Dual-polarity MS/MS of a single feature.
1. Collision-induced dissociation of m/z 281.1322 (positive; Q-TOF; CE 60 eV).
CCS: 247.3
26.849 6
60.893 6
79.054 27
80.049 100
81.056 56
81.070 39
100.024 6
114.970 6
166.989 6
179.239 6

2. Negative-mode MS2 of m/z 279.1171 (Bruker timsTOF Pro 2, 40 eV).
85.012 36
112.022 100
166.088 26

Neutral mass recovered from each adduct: 280.1249 from 281.1322 as [M+H]+; 280.1244 from 279.1171 as [M-H]-.
What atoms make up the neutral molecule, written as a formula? C14H20N2O2S
Annotate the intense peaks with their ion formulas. from the [M-H]- precursor, 166.088 C9H12NO2-; 112.022 C5H6NS-; 85.012 C4H5S-
Tentative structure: c1(C)ccc(NC(=O)NC2C3CCC(C3)C2CO)s1
Record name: 1-[3-(hydroxymethyl)bicyclo[2.2.1]heptan-2-yl]-3-(5-methylthiophen-2-yl)urea
